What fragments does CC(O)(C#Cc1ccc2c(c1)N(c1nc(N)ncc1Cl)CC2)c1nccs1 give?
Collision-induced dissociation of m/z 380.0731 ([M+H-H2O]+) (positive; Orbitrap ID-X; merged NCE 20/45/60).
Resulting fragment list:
380.0742; 100 "C19H15ClN5S+" | 251.0644; 71 "C15H11N2S+" | 252.0726; 37 "C15H12N2S+" | 253.0796; 19 "C15H13N2S+" | 330.0821; 19 "C18H12N5S+" | 98.9749; 18
